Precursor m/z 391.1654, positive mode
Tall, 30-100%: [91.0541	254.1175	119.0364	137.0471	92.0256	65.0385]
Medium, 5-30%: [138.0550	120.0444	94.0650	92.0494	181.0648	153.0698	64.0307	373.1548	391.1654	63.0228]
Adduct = [M+H]+
Neutral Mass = 390.1580
Formula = C23H22N2O4
Name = 2-{2-[4-(benzyloxy)-3-ethoxybenzylidene]hydrazino}benzoic acid
Smiles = CCOc1cc(C=NNc2ccccc2C(=O)O)ccc1OCc1ccccc1
Instrument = Orbitrap ID-X, MSn scans merged into one pseudo-MS2
Collision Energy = NCE 20/30/40/60 merged
